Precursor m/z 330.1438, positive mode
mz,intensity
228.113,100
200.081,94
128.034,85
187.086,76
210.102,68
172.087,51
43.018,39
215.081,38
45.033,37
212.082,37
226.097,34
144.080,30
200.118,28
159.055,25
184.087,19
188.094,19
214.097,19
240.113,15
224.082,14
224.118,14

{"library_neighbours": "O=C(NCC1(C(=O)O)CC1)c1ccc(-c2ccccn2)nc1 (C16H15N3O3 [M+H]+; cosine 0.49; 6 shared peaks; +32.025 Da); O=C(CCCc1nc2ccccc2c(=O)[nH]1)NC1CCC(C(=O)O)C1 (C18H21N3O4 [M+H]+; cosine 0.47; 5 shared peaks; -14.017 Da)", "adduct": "[M+H]+", "formula": "C17H19N3O4", "fragments": "228.113 C13H14N3O+, 200.081 C11H10N3O+, 187.086 C11H11N2O+", "smiles": "COCC(=O)N1CCCc2ccc(NC(=O)c3cc(C)on3)cc21", "instrument": "Orbitrap ID-X", "collision_energy": "60% (normalized)"}
